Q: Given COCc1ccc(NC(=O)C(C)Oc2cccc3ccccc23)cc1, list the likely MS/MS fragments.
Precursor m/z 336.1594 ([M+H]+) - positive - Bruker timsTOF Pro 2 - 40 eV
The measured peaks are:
106.066 -> I=51 [C7H8N+]
128.063 -> I=29 [C10H8+]
132.082 -> I=21 [C9H10N+]
143.086 -> I=35 [C11H11+]
149.097 -> I=40
153.071 -> I=31 [C12H9+]
160.076 -> I=15 [C10H10NO+]
162.092 -> I=26 [C10H12NO+]
164.108 -> I=39 [C10H14NO+]
171.081 -> I=100 [C12H11O+]
192.103 -> I=20 [C11H14NO2+]
193.110 -> I=14 [C11H15NO2+]
